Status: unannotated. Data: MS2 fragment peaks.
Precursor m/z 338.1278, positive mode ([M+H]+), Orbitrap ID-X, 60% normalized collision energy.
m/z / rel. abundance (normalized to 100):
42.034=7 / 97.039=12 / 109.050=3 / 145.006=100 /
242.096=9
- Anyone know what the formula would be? C14H19N5O3S
- Structure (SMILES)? Cn1cc(S(=O)(=O)N2CCC(COc3ncccn3)CC2)cn1
